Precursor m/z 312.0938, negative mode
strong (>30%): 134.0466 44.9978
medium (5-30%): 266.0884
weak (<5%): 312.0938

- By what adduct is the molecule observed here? [M+HCOO]-
- Candidate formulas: C5H13F4N5O3 (+0.5 ppm), C11H14FN5S (+0.8 ppm), C10H13N5O4 (-4.3 ppm), C8H12F3N5O2 (+4.8 ppm); 10 CHNOPSFCl formulas within 5 ppm
- Which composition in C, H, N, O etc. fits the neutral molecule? C10H13N5O4
- Is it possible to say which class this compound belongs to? Nucleosides, nucleotides, and analogues > Purine nucleosides
- Structural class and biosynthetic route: Carbohydrates / Nucleosides / Purine nucleos(t)ides
- In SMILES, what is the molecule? Nc1ncnc2c1ncn2C1OC(CO)C(O)C1O
- Instrument: Orbitrap ID-X
- Energy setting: NCE 15
